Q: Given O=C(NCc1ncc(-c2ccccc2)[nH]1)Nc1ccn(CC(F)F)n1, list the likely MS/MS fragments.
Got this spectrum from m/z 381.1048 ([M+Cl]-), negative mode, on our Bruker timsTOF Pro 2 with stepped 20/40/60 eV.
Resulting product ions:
strong (>30%): 172.0883
medium (5-30%): 156.0659 156.0694
weak (<5%): 143.0597 143.0621 156.0725
Collision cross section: 193.7
